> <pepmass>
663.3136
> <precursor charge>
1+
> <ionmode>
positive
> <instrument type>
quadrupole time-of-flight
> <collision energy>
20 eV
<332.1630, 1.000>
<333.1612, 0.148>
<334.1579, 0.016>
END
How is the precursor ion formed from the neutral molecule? [2M+H]+. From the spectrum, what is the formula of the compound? C18H17N7. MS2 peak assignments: 332.1630 C18H18N7+.
